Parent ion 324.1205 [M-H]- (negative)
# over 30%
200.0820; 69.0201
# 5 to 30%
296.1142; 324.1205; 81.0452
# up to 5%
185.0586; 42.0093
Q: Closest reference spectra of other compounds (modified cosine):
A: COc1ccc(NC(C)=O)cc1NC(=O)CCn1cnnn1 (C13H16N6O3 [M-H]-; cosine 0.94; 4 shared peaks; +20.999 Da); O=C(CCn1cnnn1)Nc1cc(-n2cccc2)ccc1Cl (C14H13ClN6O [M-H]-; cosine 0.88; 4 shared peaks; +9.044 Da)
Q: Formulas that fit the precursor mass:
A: C15H23N3OS2 (-1.5 ppm), C12H21F2N3O3S (+1.9 ppm), C15H15N7O2 (-2.9 ppm), C17H18F3NO2 (-3.7 ppm), C12H24NO7P (-3.9 ppm); 24 CHNOPSFCl formulas within 5 ppm
Q: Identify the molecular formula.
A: C15H15N7O2
Q: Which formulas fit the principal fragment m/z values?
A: 200.0820 C11H10N3O-, 81.0452 C4H5N2-, 69.0201 CHN4-
Q: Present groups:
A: amide, ketone, benzene ring, imidazole
Q: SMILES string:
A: c1cc(C(=O)c2nccn2C)ccc1NC(=O)CCn1cnnn1
Q: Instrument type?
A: Orbitrap ID-X
Q: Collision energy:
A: merged NCE 20/30/60
